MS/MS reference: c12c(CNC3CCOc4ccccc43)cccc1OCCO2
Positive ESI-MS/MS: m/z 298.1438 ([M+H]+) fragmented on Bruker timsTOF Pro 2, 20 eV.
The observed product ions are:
133.066 [100.0%] C9H9O+
149.060 [36.7%] C9H9O2+
105.071 [6.0%] C8H9+
166.087 [4.4%] C9H12NO2+
Collision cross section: 242.4
